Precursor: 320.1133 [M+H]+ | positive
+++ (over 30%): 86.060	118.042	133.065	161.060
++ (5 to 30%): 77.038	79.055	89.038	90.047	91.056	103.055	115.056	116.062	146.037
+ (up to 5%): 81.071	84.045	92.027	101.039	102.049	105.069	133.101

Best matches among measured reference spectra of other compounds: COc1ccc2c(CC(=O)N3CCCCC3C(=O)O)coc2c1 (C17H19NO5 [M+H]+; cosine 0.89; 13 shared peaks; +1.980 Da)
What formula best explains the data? C16H17NO6
Parent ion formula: C16H18NO6+
What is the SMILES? COc1ccc2c(CC(=O)N3CCOC(C(=O)O)C3)coc2c1
Known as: 4-[2-(6-methoxy-1-benzofuran-3-yl)acetyl]morpholine-2-carboxylic acid
MS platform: Bruker timsTOF Pro 2
Collision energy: 60 eV
CCS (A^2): 171.8
